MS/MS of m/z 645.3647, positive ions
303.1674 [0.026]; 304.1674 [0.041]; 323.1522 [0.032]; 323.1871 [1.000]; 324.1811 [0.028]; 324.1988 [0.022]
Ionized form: [2M+H]+
Molecular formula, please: C19H22N4O
Elucidated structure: O=C(NC1C2Cc3ccccc3C21)N1CCCC(c2cn[nH]c2)C1
MS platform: Bruker timsTOF Pro 2
Energy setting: 20 eV
Collision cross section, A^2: 235.2
